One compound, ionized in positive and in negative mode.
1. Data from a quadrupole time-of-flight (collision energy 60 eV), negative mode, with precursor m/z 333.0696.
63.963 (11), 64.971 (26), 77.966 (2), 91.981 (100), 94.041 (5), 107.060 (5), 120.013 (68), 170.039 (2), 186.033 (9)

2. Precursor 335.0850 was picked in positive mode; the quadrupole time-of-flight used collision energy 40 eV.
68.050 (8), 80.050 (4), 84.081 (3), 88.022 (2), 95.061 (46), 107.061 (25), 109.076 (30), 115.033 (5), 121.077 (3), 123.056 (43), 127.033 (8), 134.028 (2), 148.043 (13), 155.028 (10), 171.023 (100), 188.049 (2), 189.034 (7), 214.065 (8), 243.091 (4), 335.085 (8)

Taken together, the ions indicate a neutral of 334.0769 from 333.0696 as [M-H]-, 334.0777 from 335.0850 as [M+H]+.
{"formula": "C11H18N4O4S2", "fragments": "from the [M+H]+ precursor, 171.023 C6H7N2O2S+, 148.043 C5H10NO2S+, 109.076 C6H9N2+, 107.061 C6H7N2+, 95.061 C5H7N2+", "smiles": "O=S(=O)(NCCN1CCCS1(=O)=O)c1cnc2n1CCC2"}
